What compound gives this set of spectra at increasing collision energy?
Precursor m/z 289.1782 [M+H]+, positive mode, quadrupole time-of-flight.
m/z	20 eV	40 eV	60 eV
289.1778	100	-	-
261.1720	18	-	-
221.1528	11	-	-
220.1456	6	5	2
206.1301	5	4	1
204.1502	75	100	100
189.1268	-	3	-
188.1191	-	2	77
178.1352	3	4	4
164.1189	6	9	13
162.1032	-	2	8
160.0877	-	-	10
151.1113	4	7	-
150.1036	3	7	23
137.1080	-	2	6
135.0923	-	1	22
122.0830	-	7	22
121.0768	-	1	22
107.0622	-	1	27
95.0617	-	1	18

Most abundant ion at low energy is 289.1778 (C14H21N6O+); at high energy it is 204.1502 (C12H18N3+).
- Give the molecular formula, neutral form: C14H20N6O
- Annotated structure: CC(C)c1nccc(N2CCC(O)(Cn3ccnn3)C2)n1
